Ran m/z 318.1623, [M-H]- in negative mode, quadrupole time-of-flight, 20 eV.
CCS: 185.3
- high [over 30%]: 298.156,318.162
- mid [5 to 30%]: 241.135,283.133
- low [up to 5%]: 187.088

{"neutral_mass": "319.1696", "formula": "C17H22FN3O2", "precursor_ion": "C17H21FN3O2-", "smiles": "C1CCCN1c1cccc(F)c1NC(=O)C1CCCC(=O)N1C"}
